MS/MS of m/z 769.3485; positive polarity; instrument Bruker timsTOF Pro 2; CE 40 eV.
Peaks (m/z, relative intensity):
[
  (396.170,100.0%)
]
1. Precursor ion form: [2M+Na]+
2. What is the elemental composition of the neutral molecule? C23H23N3O2
